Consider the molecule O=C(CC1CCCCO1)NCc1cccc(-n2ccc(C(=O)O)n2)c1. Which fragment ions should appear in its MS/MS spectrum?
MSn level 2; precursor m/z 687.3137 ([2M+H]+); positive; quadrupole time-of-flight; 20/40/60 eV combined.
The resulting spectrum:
{344.159, 100%} C18H22N3O4+
{218.092, 61%} C11H12N3O2+
{201.066, 26%} C11H9N2O2+
Ion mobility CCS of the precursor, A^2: 247.5
